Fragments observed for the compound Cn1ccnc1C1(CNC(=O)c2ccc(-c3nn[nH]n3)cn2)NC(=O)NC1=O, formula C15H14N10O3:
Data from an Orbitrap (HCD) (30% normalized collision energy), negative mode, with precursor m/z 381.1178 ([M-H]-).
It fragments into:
(41.9981,8) <CNO->
(133.0402,33) <C7H5N2O->
(163.0621,2) <C7H7N4O->
(179.0567,100) <C7H7N4O2->
(282.0992,4) <C14H12N5O2->
(325.1048,6)
